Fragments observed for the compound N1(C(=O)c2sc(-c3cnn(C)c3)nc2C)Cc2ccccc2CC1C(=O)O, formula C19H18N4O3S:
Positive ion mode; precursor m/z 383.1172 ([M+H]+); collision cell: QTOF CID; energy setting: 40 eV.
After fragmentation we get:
# MID (5 to 30%)
132.0812 [C9H10N+]	180.0593 [C8H10N3S+]	339.1283 [C18H19N4OS+]	383.1179 [C19H19N4O3S+]
# HIGH (over 30%)
125.0171 [C5H5N2S+]	178.0438 [C8H8N3S+]	206.0388 [C9H8N3OS+]	224.0496
Ion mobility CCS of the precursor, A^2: 195.2
